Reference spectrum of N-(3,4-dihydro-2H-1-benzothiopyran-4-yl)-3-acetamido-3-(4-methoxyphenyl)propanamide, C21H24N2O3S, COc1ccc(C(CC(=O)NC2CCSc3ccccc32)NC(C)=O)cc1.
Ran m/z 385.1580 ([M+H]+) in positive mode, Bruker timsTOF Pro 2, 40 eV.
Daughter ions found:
#Ion m/z,I,ion
115.0546,0.058,C9H7+
116.0625,0.172,C9H8+
131.0733,0.030,C9H9N+
134.0190,0.030,C8H6S+
135.0808,0.116,C9H11O+
136.0766,0.140,C8H10NO+
149.0422,1.000,C9H9S+
161.0600,0.057,C10H9O2+
164.0532,0.253,C9H10NS+
178.0873,0.037,C10H12NO2+
Collision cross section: 193.9
